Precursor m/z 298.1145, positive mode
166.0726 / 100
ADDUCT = [M]+
FORMULA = C11H16N5O5+
PRECURSOR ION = C11H16N5O5+
FRAGMENTS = 166.0726 C6H8N5O+
NAME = 2-amino-9-[(2R,3R,4S,5R)-3,4-dihydroxy-5-(hydroxymethyl)oxolan-2-yl]-7-methyl-6-oxo-1H-purin-7-ium-1-ide
SMILES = Cn1c[n+](C2OC(CO)C(O)C2O)c2[nH]c(N)nc(=O)c21
INSTRUMENT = Orbitrap ID-X
COLLISION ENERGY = NCE 15
